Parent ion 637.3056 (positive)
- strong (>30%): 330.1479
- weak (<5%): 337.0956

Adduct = [2M+Na]+
Neutral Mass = 307.1584
Formula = C17H22FNO3
Fragments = 330.1479 C17H22FNNaO3+
Instrument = Bruker timsTOF Pro 2
Collision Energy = 20/40/60 eV combined
Ccs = 243.7
